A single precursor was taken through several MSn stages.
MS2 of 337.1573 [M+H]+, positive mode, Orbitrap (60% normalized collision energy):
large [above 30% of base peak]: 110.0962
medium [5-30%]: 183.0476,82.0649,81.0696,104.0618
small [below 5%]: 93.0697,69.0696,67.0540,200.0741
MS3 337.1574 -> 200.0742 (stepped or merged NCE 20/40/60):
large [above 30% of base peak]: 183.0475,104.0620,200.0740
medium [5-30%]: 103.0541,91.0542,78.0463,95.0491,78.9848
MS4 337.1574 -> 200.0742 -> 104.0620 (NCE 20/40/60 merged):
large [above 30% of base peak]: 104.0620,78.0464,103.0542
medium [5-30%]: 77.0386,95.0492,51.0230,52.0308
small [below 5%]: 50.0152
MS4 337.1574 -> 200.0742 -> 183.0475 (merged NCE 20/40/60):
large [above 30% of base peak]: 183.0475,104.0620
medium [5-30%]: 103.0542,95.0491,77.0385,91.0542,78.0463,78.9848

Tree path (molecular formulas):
C17H25N2O3S+ -(C8H11NO)-> C9H14NO2S+ -(CH6NO2S)-> C8H8+
C17H25N2O3S+ -(C8H11NO)-> C9H14NO2S+ -(H3N)-> C9H11O2S+
- Anyone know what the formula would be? C17H24N2O3S
- SMILES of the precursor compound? c1ccc(CCNC(=O)C23CCCC2NCC3)c(S(C)(=O)=O)c1
